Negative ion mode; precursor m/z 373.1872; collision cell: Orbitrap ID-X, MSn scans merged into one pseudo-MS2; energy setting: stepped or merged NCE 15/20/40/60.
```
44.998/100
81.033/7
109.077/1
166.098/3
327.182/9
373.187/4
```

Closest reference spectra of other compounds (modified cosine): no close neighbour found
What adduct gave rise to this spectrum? [M+HCOO]-
Candidate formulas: C13H25ClN8 (-0.2 ppm), C15H30F2O3S (+1.9 ppm), C18H24N4O2 (-2.8 ppm), C11H29FN6S2 (+3.3 ppm), C11H29N4O5P (+4.4 ppm); 17 CHNOPSFCl formulas within 5 ppm
Molecular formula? C18H24N4O2
Which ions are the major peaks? 327.182 C18H23N4O2-; 81.033 C3H3N3-
Unsaturation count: 9
Report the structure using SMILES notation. O=C(NCCCc1ccccc1)Nc1cnn(C2CCOCC2)c1
